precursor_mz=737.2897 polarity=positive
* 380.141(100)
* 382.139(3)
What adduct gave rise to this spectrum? [2M+Na]+. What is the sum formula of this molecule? C19H23N3O2S. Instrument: Bruker timsTOF Pro 2. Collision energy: 20 eV. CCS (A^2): 255.1.
